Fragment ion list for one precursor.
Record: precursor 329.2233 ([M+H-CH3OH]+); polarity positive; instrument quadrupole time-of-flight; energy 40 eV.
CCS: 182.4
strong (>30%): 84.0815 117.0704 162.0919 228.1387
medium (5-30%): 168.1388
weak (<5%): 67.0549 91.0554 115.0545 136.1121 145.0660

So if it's [M+H-CH3OH]+, the molecule itself is 329.2233 + 31.0189 = 360.2422 Da.
Of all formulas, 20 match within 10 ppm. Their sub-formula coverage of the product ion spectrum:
C21H32N2O3 +2.6 ppm, 79%
C16H33ClN6O +5.0 ppm, 40%
C15H33N6O2P +5.5 ppm, 79%
C14H29FN8O2 +6.9 ppm, 79%
Candidate C21H32N2O3 preferred (+2.6 ppm, RDBE 7); candidates such as C15H33N6O2P achieve the same coverage only with more heteroatom kinds.
Explained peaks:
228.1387 C15H18NO+, loss of C5H11NO
168.1388 C10H18NO+, loss of C10H11NO
162.0919 C10H12NO+, loss of C10H17NO
117.0704 C9H9+, loss of C11H20N2O2
84.0815 C5H10N+, loss of C15H19NO2
67.0549 C5H7+, loss of C15H22N2O2
Parts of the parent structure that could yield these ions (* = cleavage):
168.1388 *CC1(N2CCOCC2)CCCC1
162.0919 *NC(C)(C)c1ccccc1OC
117.0704 *c1ccccc1C(*)(C)C
67.0549 *C1(*)CCCC1
The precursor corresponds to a C21H32N2O3 species with structure C(=O)(CC1(N2CCOCC2)CCCC1)NC(C)(C)c1ccccc1OC.
